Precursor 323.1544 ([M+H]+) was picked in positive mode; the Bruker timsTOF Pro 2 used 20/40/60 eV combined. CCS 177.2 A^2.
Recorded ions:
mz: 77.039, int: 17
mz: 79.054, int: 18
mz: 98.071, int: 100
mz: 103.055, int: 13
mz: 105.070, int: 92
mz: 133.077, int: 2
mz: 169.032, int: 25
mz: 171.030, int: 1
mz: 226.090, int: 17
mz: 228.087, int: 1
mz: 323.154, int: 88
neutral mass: 322.1463
precursor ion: C15H23N4O2S+
fragments: 226.090 C11H16NO2S+; 169.032 C8H9O2S+; 105.070 C8H9+; 98.071 C4H8N3+; 77.039 C6H5+
diagnostic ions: 77.039 = phenyl
formula: C15H22N4O2S
rdbe: 7
groups: sulfonamide; benzene ring
smiles: Cc1nc(C)n(C(C)CNS(=O)(=O)c2ccc(C)c(C)c2)n1
name: N-[2-(3,5-dimethyl-1H-1,2,4-triazol-1-yl)propyl]-3,4-dimethylbenzene-1-sulfonamide
